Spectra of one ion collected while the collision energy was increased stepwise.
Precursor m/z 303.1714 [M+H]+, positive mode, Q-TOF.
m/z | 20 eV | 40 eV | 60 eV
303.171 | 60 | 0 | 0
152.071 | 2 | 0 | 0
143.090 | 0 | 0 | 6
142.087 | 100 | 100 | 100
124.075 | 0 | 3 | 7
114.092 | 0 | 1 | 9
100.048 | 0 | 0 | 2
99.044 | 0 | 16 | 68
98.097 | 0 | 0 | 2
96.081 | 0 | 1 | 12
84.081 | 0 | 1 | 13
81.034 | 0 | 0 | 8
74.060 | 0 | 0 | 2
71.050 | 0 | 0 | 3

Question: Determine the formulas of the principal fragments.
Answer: 142.087 C7H12NO2+; 99.044 C5H7O2+; 96.081 C6H10N+; 84.081 C5H10N+
Question: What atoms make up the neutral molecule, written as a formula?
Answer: C17H22N2O3
Question: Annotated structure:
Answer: CC1Cc2ccccc2N1C(=O)CN1CCCC(C(=O)O)C1
Question: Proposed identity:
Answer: 1-[2-(2-methyl-2,3-dihydro-1H-indol-1-yl)-2-oxoethyl]piperidine-3-carboxylic acid
